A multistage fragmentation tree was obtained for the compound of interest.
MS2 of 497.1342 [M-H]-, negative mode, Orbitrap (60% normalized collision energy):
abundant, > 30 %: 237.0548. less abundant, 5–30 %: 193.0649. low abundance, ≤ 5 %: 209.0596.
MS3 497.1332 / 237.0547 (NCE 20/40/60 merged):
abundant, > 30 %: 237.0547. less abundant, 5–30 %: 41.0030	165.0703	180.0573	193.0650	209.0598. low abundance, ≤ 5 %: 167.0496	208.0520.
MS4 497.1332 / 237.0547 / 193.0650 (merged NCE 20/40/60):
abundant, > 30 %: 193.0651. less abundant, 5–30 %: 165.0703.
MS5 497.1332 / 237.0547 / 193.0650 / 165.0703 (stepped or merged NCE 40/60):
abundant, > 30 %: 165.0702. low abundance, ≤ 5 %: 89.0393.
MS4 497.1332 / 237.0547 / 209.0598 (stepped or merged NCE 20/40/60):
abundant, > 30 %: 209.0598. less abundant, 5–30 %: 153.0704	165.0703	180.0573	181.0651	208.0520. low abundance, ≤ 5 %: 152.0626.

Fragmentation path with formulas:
C28H21N2O7-, minus C13H12N2O4 gives C15H9O3-, minus CO2 gives C14H9O-, minus CO gives C13H9-
C28H21N2O7-, minus C13H12N2O4 gives C15H9O3-, minus CO gives C14H9O2-
1. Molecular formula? C28H22N2O7
2. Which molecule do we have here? EiM07-29406
3. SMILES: O=C(COc1ccc2c(-c3ccccc3)cc(=O)oc2c1)NC(Cc1c[nH]c2ccc(O)cc12)C(=O)O
